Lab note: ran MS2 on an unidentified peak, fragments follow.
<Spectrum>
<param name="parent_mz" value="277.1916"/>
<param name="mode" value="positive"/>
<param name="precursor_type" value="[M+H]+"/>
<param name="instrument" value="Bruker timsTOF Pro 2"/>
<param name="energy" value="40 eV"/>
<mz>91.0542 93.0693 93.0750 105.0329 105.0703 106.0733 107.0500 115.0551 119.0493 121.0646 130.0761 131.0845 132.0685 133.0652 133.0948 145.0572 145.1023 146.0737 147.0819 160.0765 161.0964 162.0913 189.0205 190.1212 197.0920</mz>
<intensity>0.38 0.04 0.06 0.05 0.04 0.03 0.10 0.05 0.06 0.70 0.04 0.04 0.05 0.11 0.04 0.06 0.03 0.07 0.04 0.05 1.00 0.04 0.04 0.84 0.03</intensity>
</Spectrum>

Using [M+H]+, the arithmetic 277.1916 - 1.0073 gives 276.1843 Da for M.
A 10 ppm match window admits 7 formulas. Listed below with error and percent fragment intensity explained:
C9H24N8S -0.5 ppm, 9%
C16H24N2O2 +2.0 ppm, 93%
C13H25FN2O3 -2.2 ppm, 8%
C11H25ClN6 +5.1 ppm, 54%
C9H21FN8O +7.6 ppm, 60%
Looks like C16H24N2O2 is the answer: fragments fit, +2.0 ppm, RDBE 6.
Fragment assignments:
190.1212 C12H16NO+, loss of C4H9NO
161.0964 C11H13O+, loss of C5H12N2O
133.0652 C9H9O+, loss of C7H16N2O
121.0646 C8H9O+, loss of C8H16N2O
91.0542 C7H7+, loss of C9H18N2O2; benzyl/tropylium
Conclusion: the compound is C1CN(CCC(=O)NCC)CC1c1ccccc1OC, formula C16H24N2O2.
